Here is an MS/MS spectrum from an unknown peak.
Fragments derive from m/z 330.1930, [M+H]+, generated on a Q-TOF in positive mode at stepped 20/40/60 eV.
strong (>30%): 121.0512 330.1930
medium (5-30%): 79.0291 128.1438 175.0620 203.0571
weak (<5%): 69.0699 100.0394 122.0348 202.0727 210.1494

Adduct [M+H]+ -> M = 330.1930 - 1.0073 = 329.1857 Da
Elemental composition C17H23N5O2 (+1.7 ppm, RDBE 9), picked from 26 formulas within 10 ppm.
Explained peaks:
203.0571 C9H7N4O2+, loss of C8H17N
175.0620 C8H7N4O+, loss of C9H17NO
128.1438 C8H18N+, loss of C9H6N4O2
121.0512 C5H5N4+, loss of C12H19NO2
79.0291 C4H3N2+, loss of C13H21N3O2
Assign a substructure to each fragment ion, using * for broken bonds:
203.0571 *C(=O)CCc1nc(-c2ncccn2)no1
175.0620 *CCc1nc(-c2ncccn2)no1
128.1438 *N1CC(C)CCCC1C
79.0291 *c1ncccn1
Candidate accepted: CC1CCCC(C)N(C(=O)CCc2nc(-c3ncccn3)no2)C1, C17H23N5O2.
